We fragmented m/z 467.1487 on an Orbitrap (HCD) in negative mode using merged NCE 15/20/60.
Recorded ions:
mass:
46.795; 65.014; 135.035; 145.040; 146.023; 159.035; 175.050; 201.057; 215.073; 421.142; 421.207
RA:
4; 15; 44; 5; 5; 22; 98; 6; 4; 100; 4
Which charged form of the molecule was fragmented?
[M+HCOO]-
What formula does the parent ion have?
C22H20FN6O5-
Which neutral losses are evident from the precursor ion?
CH2O2 (formic acid from the adduct) to 421.142
Which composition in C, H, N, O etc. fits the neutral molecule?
C21H19FN6O3
Double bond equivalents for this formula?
15
What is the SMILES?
OCCNc1nc(NCc2ccc3c(c2)OCO3)nc2c1cnn2-c1ccc(F)cc1
